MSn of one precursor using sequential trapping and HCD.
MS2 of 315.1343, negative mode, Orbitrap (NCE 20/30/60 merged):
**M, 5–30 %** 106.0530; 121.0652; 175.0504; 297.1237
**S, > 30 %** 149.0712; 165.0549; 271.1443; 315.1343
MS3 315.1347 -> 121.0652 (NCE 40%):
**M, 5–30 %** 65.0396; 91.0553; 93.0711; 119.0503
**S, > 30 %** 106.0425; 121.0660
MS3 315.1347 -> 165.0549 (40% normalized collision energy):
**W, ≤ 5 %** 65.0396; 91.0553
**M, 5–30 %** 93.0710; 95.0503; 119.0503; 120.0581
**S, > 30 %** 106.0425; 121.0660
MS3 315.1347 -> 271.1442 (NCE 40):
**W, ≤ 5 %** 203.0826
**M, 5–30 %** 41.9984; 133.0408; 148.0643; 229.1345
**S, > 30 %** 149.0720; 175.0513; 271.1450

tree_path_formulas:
C17H19N2O4- -(C9H10N2O3)-> C8H9O-
C17H19N2O4- -(C8H10N2O)-> C9H9O3-
C17H19N2O4- -(CO2)-> C16H19N2O2-
1. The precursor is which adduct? [M-H]-
2. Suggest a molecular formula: C17H20N2O4
3. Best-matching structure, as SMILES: CC(=O)Nc1ccc(NC(=O)C2CC(C)=CCC2C(=O)O)cc1
4. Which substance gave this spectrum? 6-[(4-acetamidophenyl)carbamoyl]-4-methylcyclohex-3-ene-1-carboxylic acid
